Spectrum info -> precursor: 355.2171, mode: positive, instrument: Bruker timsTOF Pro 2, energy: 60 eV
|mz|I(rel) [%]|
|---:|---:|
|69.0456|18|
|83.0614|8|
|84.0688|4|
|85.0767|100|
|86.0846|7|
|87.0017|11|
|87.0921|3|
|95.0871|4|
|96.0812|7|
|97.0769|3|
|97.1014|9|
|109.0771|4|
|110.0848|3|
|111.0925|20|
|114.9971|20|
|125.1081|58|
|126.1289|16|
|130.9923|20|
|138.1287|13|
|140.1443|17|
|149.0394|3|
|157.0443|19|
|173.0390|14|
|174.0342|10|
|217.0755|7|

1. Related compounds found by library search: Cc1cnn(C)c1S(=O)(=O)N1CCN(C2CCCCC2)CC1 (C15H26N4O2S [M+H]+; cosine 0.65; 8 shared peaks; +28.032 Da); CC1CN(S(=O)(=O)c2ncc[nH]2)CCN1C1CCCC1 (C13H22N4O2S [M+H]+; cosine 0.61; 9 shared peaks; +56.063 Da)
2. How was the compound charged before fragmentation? [M+H]+
3. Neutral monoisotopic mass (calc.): 354.2089
4. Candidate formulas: C17H36ClO3P (+2.2 ppm), C17H30N4O2S (+2.5 ppm), C14H29ClF2N6 (-3.4 ppm), C15H32FN2O4P (+4.1 ppm); 34 CHNOPSFCl formulas within 10 ppm
5. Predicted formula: C17H30N4O2S
6. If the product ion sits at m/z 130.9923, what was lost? C14H28N2
7. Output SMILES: CC1CCC(N2CCN(S(=O)(=O)c3cn(C(C)C)cn3)CC2)CC1
